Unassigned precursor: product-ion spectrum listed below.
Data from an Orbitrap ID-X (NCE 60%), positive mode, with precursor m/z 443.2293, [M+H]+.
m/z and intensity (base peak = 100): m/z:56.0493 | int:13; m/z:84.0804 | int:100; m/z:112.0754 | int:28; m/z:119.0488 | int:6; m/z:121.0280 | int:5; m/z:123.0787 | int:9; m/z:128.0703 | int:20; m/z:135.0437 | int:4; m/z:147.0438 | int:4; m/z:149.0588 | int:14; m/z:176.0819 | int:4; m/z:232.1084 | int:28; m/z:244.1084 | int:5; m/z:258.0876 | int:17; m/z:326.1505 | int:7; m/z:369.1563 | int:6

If [M+H]+ is correct, the neutral compound is 443.2293 - 1.0073 = 442.2220 Da.
Mass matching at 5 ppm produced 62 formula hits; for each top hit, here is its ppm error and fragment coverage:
C16H30N10O3S -0.6 ppm, 94%
C23H30N4O5 +0.9 ppm, 100%
C21H32F2N4O2S +1.4 ppm, 100%
Parsimony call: C23H30N4O5 (+0.9 ppm, RDBE 11) beats C21H32F2N4O2S, which covers the fragments equally but needs more heteroatom kinds.
Formulas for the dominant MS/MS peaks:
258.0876 C13H12N3O3+, loss of C10H19NO2
232.1084 C12H14N3O2+, loss of C11H17NO3
128.0703 C6H10NO2+, loss of C17H21N3O3
123.0787 C6H9N3+, loss of C17H22NO5
112.0754 C6H10NO+, loss of C17H21N3O4
84.0804 C5H10N+, loss of C18H21N3O5; tetrahydropyridinium (piperidine type)
56.0493 C3H6N+, loss of C20H25N3O5
Proposed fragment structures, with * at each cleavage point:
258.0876 *C(=O)Nc1cnn(CC2COc3ccccc3O2)c1
232.1084 *Nc1cnn(CC2COc3ccccc3O2)c1
84.0804 *C1CCCN(*)C1
The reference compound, c1cccc2c1OC(Cn1cc(NC(=O)C3CCCN(C(=O)OC(C)(C)C)C3)cn1)CO2, has the formula C23H30N4O5.
